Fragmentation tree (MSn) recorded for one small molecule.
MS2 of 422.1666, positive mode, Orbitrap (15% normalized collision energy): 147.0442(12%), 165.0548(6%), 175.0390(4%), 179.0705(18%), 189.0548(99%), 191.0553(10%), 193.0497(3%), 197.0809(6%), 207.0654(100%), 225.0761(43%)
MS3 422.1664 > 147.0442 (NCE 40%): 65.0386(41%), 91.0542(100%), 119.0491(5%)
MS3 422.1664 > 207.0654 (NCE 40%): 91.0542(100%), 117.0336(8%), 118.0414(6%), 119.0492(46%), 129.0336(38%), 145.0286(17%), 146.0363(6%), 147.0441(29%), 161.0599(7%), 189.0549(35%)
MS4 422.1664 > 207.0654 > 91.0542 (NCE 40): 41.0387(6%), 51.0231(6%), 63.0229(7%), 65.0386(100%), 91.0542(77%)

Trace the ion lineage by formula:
C17H28NO11+ -(C8H21NO9)-> C9H7O2+
C17H28NO11+ -(C6H17NO7)-> C11H11O4+ -(C4H4O4)-> C7H7+
- Which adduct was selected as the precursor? [M+NH4]+
- Molecular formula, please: C17H24O11
- NPClassifier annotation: Terpenoids; Monoterpenoids; Iridoids monoterpenoids
- Proposed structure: COC(=O)C1=COC(OC2OC(CO)C(O)C(O)C2O)C2C(CO)=CCC12O
- Identify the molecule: Theviridoside
- Reported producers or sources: Thevetia peruviana, Recordia reitzii, Lantana camara, among others
